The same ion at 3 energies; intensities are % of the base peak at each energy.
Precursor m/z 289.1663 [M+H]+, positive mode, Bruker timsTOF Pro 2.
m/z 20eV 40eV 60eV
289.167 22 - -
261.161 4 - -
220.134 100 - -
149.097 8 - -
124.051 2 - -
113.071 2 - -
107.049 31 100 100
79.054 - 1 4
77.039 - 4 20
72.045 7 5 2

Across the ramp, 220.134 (C13H18NO2+) is the base peak at the low end and 107.049 (C7H7O+) at the high end.
1. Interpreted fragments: 220.134 C13H18NO2+, 107.049 C7H7O+, 77.039 C6H5+
2. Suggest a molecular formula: C15H20N4O2
3. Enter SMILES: CC(CCc1ccc(O)cc1)NC(=O)CCn1ccnn1
4. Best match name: N-[4-(4-hydroxyphenyl)butan-2-yl]-3-(1H-1,2,3-triazol-1-yl)propanamide
